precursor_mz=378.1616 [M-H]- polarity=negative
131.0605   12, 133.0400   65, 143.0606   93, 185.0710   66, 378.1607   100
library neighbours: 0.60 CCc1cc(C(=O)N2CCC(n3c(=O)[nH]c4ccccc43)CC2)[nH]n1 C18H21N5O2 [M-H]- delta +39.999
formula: C22H22FN3O2
class: Organic oxygen compounds > Organooxygen compounds > Carbonyl compounds
smiles: O=C(CCCN1CC=C(n2c(=O)[nH]c3ccccc32)CC1)c1ccc(F)cc1
name: droperidol
instrument: Orbitrap ID-X
collision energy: NCE 20/45/60 merged
